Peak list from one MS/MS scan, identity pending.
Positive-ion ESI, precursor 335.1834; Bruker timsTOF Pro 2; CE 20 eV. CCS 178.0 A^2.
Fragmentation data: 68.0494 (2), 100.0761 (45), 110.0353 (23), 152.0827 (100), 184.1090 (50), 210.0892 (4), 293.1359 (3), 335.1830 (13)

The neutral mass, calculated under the [M+H]+ assumption, is 335.1834 - 1.0073 = 334.1761 Da.
The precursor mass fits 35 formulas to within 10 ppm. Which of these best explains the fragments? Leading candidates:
C15H22N6O3 +2.3 ppm, 100%
C13H27N4O4P -2.6 ppm, 100%
C13H24F2N6S +3.0 ppm, 100%
C14H26N2O7 +6.4 ppm, 98%
Tie-break: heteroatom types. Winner C15H22N6O3 (+2.3 ppm, RDBE 8); runner-up C13H27N4O4P needs more element kinds.
So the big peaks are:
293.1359 C12H17N6O3+, loss of propene (C3H6)
210.0892 C9H12N3O3+, loss of C6H11N3
184.1090 C8H14N3O2+, loss of C7H9N3O
152.0827 C7H10N3O+, loss of C8H13N3O2
110.0353 C4H4N3O+, loss of C11H19N3O2
100.0761 C5H10NO+, loss of C10H13N5O2
Cleavage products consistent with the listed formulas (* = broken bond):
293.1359 *n1nccc1NC(=O)N1CC(OC)CC1c1nc(C)no1
210.0892 *C(=O)N1CC(OC)CC1c1nc(C)no1
184.1090 *N1CC(OC)CC1c1nc(C)no1
152.0827 *C(=O)Nc1ccnn1C(C)C
Spectrum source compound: COC1CC(c2nc(C)no2)N(C(=O)Nc2ccnn2C(C)C)C1, C15H22N6O3.
